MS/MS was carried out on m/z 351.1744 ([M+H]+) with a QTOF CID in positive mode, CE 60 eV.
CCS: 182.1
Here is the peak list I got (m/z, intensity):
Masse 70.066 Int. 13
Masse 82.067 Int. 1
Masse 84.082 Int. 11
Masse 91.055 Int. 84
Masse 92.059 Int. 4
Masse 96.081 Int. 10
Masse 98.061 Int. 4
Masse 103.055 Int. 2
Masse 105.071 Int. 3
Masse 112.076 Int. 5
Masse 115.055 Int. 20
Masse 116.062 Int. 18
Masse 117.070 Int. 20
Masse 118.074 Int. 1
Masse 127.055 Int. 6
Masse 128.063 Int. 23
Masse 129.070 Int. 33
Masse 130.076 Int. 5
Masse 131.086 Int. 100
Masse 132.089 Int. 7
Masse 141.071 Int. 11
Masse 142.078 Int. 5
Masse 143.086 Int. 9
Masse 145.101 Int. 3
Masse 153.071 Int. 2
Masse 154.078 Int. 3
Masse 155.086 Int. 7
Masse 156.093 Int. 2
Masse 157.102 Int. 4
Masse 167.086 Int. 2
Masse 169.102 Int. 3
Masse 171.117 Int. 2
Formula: C18H26N2O3S
Smiles: CNS(=O)(=O)CC(=O)N1CCCC1CC1CCCc2ccccc21
Name: N-methyl-2-oxo-2-{2-[(1,2,3,4-tetrahydronaphthalen-1-yl)methyl]pyrrolidin-1-yl}ethane-1-sulfonamide
